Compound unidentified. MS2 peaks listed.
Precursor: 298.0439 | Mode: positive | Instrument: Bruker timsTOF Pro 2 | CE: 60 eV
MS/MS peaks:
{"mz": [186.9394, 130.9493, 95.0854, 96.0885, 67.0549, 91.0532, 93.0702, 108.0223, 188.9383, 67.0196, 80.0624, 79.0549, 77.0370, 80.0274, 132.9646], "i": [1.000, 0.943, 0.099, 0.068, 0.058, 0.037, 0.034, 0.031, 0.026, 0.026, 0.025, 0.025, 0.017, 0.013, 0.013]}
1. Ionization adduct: [M+H-CH3OH]+
2. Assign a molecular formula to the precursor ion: C13H17BrNO2+
3. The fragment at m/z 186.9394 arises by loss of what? C7H13N
4. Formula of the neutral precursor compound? C14H20BrNO3
5. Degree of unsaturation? 5
6. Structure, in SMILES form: COC1(CNC(=O)c2oc(Br)cc2C)CCCCC1
